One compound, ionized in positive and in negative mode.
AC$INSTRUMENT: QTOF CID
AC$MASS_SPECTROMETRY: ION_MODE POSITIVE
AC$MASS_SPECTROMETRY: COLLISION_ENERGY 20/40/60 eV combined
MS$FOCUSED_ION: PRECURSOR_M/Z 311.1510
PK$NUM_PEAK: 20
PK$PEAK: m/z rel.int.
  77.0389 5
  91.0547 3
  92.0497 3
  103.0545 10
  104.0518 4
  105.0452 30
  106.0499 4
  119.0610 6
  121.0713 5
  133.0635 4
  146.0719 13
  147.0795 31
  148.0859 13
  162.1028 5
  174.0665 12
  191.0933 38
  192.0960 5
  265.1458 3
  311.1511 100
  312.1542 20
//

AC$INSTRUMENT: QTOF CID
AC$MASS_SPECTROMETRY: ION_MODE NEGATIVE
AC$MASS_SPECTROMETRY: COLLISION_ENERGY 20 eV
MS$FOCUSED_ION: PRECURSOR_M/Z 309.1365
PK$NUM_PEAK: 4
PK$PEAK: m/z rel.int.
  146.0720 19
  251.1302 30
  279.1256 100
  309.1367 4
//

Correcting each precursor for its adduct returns 310.1437 from 311.1510 as [M+H]+, 310.1438 from 309.1365 as [M-H]-.
- Give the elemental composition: C17H18N4O2
- Determine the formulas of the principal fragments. from the [M-H]- precursor, 279.1256 C16H15N4O-; 251.1302 C15H15N4-; 146.0720 C8H8N3-
- SMILES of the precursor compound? n1cc2c(C(=O)NC(CO)c3ccccc3)cc(C)nc2n1C
